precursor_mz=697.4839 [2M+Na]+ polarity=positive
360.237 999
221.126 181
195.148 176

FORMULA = C17H31N5O2
FRAGMENTS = 360.237 C17H31N5NaO2+
SMILES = O=C(Nc1cc(CCC)nn1C)NC(C)(C)C(=O)NCC(C)(C)C
INSTRUMENT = Bruker timsTOF Pro 2
COLLISION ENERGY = 20/40/60 eV combined
CCS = 279.5
